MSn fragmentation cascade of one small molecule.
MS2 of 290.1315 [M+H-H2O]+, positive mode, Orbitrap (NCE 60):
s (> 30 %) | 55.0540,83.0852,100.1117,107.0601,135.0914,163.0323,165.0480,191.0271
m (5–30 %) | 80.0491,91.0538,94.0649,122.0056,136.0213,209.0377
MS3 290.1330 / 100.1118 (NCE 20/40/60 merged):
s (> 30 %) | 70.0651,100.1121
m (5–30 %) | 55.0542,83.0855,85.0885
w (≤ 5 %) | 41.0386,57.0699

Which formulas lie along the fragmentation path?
C15H20N3OS+, minus C9H6N2OS gives C6H14N+
formula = C15H21N3O2S
smiles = C(C)(C)(O)C(C)(C)NC(=O)c1cc(-c2csc(C)n2)c[nH]1
